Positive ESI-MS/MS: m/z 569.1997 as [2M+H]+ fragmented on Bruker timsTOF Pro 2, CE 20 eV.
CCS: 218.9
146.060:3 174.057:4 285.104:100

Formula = C16H13FN2O2
Precursor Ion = C32H27F2N4O4+
Fragments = 285.104 C16H14FN2O2+
Groups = amide, lactam, benzene ring, aryl fluoride
Smiles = O=C1CC(C(=O)Nc2ccccc2F)c2ccccc2N1
